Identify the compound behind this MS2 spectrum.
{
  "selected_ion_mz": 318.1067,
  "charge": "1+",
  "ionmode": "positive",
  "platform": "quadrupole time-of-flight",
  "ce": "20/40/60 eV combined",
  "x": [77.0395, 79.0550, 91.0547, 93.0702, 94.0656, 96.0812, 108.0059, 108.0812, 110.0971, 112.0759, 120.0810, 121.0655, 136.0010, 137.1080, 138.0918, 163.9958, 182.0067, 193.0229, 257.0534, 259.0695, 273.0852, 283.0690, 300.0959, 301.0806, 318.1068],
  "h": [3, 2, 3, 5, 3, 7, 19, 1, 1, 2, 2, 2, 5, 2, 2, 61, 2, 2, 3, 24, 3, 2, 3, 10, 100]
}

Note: [M+H]+ assumed; M = 318.1067 - 1.0073 = 317.0994 Da.
Note: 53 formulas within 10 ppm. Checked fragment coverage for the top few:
C13H14F3N3O3 +2.2 ppm, 93%
C7H15F3N7O2P +5.5 ppm, 89%
C10H15N5O7 +7.2 ppm, 79%
With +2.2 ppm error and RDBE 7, C13H14F3N3O3 fits the fragments better than the alternatives.
Major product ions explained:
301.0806 C13H12F3N2O3+, loss of ammonia (H3N)
259.0695 C11H10F3N2O2+, loss of C2H5NO
163.9958 C5HF3NO2+, loss of C8H14N2O
108.0059 C3HF3N+, loss of C10H14N2O3
96.0812 C6H10N+, loss of C7H5F3N2O3
Putative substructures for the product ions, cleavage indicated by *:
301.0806 *C(=O)CCC1CN(C(=O)c2coc(C(F)(F)F)n2)CCC1*
259.0695 *CC1CN(C(=O)c2coc(C(F)(F)F)n2)CCC1*
163.9958 *C(=O)c1coc(C(F)(F)F)n1
Formula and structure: C13H14F3N3O3; O=C1CCC2CN(C(=O)c3coc(C(F)(F)F)n3)CCC2N1
